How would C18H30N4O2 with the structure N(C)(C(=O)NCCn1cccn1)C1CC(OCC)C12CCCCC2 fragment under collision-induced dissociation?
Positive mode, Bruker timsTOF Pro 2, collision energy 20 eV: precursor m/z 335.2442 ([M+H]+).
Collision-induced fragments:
strong (>30%): 198.1857 138.0665
medium (5-30%): 335.2446 267.2073 224.1648 152.1437 121.1017 116.0711
